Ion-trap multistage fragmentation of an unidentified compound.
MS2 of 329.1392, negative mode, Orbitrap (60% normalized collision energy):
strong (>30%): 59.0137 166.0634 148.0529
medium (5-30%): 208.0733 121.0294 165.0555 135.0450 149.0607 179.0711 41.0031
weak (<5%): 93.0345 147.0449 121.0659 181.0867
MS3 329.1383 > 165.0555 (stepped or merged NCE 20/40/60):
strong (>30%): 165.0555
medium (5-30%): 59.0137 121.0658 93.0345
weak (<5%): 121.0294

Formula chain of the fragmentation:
C19H21O5- -(C10H12O2)-> C9H9O3-
adduct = [M-H]-
formula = C19H22O5
name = 3-(4-hydroxy-3-methoxyphenyl)propyl 3-(4-hydroxyphenyl)propanoate
smiles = c1cc(O)ccc1CCC(=O)OCCCc1ccc(O)c(OC)c1
